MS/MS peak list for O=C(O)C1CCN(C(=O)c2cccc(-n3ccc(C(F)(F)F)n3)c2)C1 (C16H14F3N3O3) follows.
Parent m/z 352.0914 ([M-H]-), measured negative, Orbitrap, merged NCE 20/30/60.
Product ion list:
mz = 41.9981, ab = 2, annotation = CNO-
mz = 116.0503, ab = 5, annotation = C8H6N-
mz = 135.0170, ab = 100, annotation = C4H2F3N2-
mz = 211.0484, ab = 25, annotation = C10H6F3N2-
mz = 213.1030, ab = 4
mz = 254.0542, ab = 5, annotation = C11H7F3N3O-
mz = 308.1011, ab = 49, annotation = C15H13F3N3O-
mz = 352.0909, ab = 56, annotation = C16H13F3N3O3-
